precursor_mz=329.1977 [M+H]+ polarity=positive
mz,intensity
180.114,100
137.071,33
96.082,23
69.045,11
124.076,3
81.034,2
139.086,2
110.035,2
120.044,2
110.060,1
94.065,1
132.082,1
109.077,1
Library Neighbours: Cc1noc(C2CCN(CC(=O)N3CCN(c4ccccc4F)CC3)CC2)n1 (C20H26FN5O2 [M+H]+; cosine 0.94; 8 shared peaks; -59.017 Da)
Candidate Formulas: C18H24N4O2 (+1.5 ppm), C13H24F4N4O (+5.5 ppm), C18H29FO2S (+9.7 ppm); 30 CHNOPSFCl formulas within 10 ppm
Formula: C18H24N4O2
Precursor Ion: C18H25N4O2+
Groups: amide, tertiary amine, benzene ring, piperidine
Smiles: CCc1cccc(NC(=O)CN2CCC(c3nc(C)no3)CC2)c1
Name: N-(3-ethylphenyl)-2-[4-(3-methyl-1,2,4-oxadiazol-5-yl)piperidin-1-yl]acetamide
Instrument: Bruker timsTOF Pro 2
Collision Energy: 40 eV
Ccs: 255.3
